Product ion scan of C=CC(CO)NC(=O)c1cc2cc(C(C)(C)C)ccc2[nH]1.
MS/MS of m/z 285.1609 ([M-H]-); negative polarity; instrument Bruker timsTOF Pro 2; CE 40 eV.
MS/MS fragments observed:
              Ion m/z    Relative intensity                   Ion
-----------------------------------------------------------------
              156.082                    80              C11H10N-
              157.090                    62              C11H11N-
              171.105                    13              C12H13N-
              172.113                   100              C12H14N-
              239.118                     5            C15H15N2O-
              255.151                     6            C16H19N2O-
              267.150                     4            C17H19N2O-
